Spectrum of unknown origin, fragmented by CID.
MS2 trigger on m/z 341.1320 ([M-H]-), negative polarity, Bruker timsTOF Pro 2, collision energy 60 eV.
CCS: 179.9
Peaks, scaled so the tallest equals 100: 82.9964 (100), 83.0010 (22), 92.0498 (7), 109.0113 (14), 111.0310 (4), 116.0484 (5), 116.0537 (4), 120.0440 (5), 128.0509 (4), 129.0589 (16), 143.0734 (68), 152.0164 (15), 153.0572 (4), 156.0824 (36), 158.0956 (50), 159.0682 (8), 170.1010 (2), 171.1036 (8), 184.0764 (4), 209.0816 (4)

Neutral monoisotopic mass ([M-H]-): 341.1320 + 1.0073 = 342.1393 Da
Entry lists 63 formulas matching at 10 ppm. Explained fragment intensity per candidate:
C9H20F2N8O2S -1.5 ppm, 99%
C19H22N2O2S -2.7 ppm, 100%
C10H24FN6O2PS -3.0 ppm, 99%
Assigned: C19H22N2O2S; ppm error -2.7; rings + double bonds 10.
Fragment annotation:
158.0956 C11H12N-, loss of C8H9NO2S
156.0824 C11H10N-, loss of C8H11NO2S
143.0734 C10H9N-, loss of C9H12NO2S
129.0589 C9H7N-, loss of C10H14NO2S
82.9964 C4H3S-, loss of C15H18N2O2
Assigned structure CCc1cccc2c(CC(=O)NC(CCO)c3cccs3)c[nH]c12; molecular formula C19H22N2O2S.
Mirror-image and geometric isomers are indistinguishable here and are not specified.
